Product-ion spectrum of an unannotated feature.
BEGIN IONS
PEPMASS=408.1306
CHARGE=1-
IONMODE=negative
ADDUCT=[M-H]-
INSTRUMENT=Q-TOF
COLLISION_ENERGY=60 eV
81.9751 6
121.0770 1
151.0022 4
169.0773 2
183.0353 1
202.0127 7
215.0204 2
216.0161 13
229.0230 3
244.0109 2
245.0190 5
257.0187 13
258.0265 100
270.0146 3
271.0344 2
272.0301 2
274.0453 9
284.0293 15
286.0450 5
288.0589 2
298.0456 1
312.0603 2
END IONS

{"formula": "C21H20FN5OS", "smiles": "c1cc(F)ccc1-c1cc2nc(CN3CCCC(c4ccn[nH]4)C3)[nH]c(=O)c2s1"}
